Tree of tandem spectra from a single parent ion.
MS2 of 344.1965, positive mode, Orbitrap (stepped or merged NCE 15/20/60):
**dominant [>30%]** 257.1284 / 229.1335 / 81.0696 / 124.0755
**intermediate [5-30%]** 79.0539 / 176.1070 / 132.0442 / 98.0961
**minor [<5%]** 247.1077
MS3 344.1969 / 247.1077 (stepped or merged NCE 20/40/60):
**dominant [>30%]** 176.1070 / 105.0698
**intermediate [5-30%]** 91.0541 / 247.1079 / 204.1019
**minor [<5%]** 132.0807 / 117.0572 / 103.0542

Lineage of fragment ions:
C19H26N3O3+, minus C6H11N gives C13H15N2O3+
Q: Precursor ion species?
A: [M+H]+
Q: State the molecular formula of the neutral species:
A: C19H25N3O3
Q: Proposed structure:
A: O=C(C(NC(=O)N1CCCC2CC21)c1ccccc1)N1CCOCC1
